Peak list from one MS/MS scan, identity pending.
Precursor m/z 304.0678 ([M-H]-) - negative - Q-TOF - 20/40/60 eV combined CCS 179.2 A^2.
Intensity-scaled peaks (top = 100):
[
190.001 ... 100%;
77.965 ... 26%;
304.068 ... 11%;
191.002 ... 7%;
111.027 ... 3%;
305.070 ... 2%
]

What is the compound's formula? C12H19NO4S2. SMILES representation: Cc1cc(S(=O)(=O)NCC(C(=O)O)C(C)C)sc1C. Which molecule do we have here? 2-[(4,5-dimethylthiophene-2-sulfonamido)methyl]-3-methylbutanoic acid.
